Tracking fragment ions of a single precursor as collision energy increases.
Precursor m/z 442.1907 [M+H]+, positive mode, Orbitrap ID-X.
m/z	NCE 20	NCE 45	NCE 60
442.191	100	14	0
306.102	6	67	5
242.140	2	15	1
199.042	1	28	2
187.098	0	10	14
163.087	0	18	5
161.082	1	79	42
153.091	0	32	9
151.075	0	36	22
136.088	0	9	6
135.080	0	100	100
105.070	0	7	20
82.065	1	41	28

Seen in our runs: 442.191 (C22H28N5O3S+) tops the low-energy scan, 135.080 (C9H11O+) tops the high-energy scan.
1. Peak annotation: 242.140 C13H16N5+; 199.042 C9H11O3S+; 187.098 C10H11N4+; 161.082 C8H9N4+; 135.080 C9H11O+; 105.070 C8H9+; 82.065 C5H8N+
2. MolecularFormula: C22H27N5O3S
3. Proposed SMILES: COc1cc(C)c(S(=O)(=O)N2CCC(c3nnc4ccc(C5CC5)nn34)CC2)cc1C
